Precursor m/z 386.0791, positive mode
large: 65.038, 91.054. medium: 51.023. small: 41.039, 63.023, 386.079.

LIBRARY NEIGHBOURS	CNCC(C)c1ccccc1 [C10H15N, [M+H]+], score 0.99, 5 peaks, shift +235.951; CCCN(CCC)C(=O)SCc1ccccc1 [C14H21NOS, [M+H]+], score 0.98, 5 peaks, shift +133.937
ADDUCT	[M+H]+
FORMULA	C20H16ClNO5
FRAGMENTS	91.054 C7H7+; 51.023 C4H3+
DIAGNOSTIC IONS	91.054 = benzyl/tropylium
SMILES	COc1ccc(Cl)cc1NC(=O)c1cc(=O)c(OCc2ccccc2)co1
NAME	5-(benzyloxy)-N-(5-chloro-2-methoxyphenyl)-4-oxo-4H-pyran-2-carboxamide
INSTRUMENT	Orbitrap ID-X, MSn scans merged into one pseudo-MS2
COLLISION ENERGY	NCE 15/20/40/60 merged
